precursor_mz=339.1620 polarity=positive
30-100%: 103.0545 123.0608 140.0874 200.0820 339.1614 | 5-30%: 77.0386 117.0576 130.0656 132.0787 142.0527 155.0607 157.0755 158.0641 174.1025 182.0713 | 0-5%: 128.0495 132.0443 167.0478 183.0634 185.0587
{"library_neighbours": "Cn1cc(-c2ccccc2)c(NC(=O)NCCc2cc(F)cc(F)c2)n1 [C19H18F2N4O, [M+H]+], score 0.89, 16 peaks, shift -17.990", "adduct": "[M+H]+", "neutral_mass": "338.1543", "candidate_formulas": "C19H19FN4O (+1.3 ppm), C18H26O4S (-1.4 ppm), C11H26N6O2S2 (-3.4 ppm), C17H24FN2O2P (-3.6 ppm); 49 CHNOPSFCl formulas within 10 ppm", "formula": "C19H19FN4O", "fragments": "200.0820 C11H10N3O+, 123.0608 C8H8F+, 103.0545 C8H7+", "diagnostic_ions": "77.0386 = phenyl", "smiles": "Cn1cc(-c2ccccc2)c(NC(=O)NCCc2cccc(F)c2)n1", "instrument": "Bruker timsTOF Pro 2", "collision_energy": "20/40/60 eV combined", "ccs": "178.6"}
